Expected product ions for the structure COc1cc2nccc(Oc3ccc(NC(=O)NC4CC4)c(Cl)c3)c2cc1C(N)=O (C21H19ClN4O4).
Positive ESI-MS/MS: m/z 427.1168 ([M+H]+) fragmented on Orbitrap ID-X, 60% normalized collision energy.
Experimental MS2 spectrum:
High (over 30%): 202.0732; 312.0290; 338.0319 [C17H9ClN3O3+]; 370.0579 [C18H13ClN3O4+]
Mid (5 to 30%): 170.0471; 283.0264 [C15H8ClN2O2+]; 284.0342; 327.0160
